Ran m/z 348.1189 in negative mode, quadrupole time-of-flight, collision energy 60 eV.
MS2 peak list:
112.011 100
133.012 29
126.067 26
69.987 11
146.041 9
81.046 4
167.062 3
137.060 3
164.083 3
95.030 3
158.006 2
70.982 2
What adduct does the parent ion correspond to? [M-H]-. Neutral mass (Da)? 349.1260. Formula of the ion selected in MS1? C17H19FN3O2S-. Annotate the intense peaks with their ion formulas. 81.046 C4H5N2-. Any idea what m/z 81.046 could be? C4H5N2-. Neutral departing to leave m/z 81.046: C13H14FNO2S. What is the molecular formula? C17H20FN3O2S. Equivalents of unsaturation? 9. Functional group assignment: amide, benzene ring, thiazole, aryl fluoride. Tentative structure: CC(=O)NC(C)(C)C(=O)Nc1nc(C)c(Cc2ccccc2F)s1. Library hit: 2-acetamido-N-{5-[(2-fluorophenyl)methyl]-4-methyl-1,3-thiazol-2-yl}-2-methylpropanamide.
